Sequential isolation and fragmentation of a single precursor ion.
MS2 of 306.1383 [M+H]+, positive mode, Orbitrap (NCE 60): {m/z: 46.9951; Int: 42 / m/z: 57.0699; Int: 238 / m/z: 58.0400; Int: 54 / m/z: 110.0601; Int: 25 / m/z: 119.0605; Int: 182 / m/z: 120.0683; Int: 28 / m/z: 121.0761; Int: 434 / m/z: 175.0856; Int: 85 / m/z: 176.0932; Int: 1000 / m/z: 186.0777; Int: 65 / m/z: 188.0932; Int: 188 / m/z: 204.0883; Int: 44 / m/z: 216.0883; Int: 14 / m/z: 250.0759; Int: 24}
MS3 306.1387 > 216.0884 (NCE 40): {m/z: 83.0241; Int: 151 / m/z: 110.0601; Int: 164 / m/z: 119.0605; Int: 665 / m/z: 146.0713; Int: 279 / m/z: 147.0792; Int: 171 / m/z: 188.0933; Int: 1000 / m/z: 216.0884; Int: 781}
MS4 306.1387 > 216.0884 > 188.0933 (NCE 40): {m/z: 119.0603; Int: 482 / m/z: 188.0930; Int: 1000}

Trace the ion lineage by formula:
C14H20N5OS+ -(C4H10S)-> C10H10N5O+ -(CO)-> C9H10N5+
Formula	C14H19N5OS
Smiles	Cc1cccc(-c2nc(NC(=O)CSC(C)(C)C)n[nH]2)n1
